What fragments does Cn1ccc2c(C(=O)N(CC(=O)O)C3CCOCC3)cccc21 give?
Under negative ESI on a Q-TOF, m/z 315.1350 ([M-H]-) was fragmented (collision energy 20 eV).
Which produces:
mz_values = np.array([315.135, 271.146, 130.067, 187.088, 223.126, 186.079, 185.109, 243.149])
intensity_values = np.array([999, 509, 322, 269, 114, 82, 65, 43])
